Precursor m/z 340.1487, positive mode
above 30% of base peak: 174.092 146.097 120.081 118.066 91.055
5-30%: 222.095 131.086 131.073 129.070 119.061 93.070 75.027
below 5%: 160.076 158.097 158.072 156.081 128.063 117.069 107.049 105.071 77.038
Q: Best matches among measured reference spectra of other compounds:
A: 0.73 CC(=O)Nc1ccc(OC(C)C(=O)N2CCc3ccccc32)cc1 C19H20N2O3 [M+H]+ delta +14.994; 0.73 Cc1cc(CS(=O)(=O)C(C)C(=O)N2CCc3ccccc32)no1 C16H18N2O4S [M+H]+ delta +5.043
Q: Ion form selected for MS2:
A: [M+H]+
Q: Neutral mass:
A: 339.1405
Q: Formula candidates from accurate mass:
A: C11H23ClFN7S (+1.8 ppm), C19H21N3OS (+2.6 ppm), C9H19F2N9OS (+3.8 ppm), C11H19F6N3O2 (+9.7 ppm); 50 CHNOPSFCl formulas within 10 ppm
Q: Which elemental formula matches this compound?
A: C19H21N3OS
Q: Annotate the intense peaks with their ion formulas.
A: 222.095 C12H16NOS+; 174.092 C11H12NO+; 146.097 C10H12N+; 120.081 C8H10N+; 118.066 C8H8N+; 93.070 C7H9+; 91.055 C7H7+; 75.027 C3H7S+
Q: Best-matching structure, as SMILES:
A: CSC(C)C(=O)NCc1ccc(Cn2cnc3ccccc32)cc1
Q: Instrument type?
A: Bruker timsTOF Pro 2
Q: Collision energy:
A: 40 eV
Q: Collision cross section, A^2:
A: 184.1
